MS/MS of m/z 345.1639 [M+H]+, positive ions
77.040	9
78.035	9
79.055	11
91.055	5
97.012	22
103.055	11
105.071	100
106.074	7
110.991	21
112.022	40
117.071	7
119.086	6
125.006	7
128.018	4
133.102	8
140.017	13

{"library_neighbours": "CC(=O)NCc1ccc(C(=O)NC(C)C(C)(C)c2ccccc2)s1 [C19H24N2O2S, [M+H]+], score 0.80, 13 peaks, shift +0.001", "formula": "C19H24N2O2S", "fragments": "140.017 C6H6NOS+, 112.022 C5H6NS+, 110.991 C5H3OS+, 97.012 C5H5S+, 79.055 C6H7+", "smiles": "CC(=O)NCc1ccc(C(=O)NCC(C)(C)c2ccc(C)cc2)s1", "instrument": "Bruker timsTOF Pro 2", "collision_energy": "60 eV", "ccs": "184.9"}
